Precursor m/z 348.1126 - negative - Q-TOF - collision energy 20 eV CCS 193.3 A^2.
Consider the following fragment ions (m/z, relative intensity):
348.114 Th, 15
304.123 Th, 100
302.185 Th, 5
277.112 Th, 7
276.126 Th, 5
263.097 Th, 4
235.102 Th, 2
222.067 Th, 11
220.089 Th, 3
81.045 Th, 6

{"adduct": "[M-H]-", "neutral_losses": "CO2 (carbon dioxide) to 304.123", "formula": "C17H20ClN3O3", "smiles": "CC(C)CN(Cc1cccc(Cl)c1)C(=O)c1cc(C(=O)O)nn1C", "name": "5-{[(3-chlorophenyl)methyl](2-methylpropyl)carbamoyl}-1-methyl-1H-pyrazole-3-carboxylic acid"}
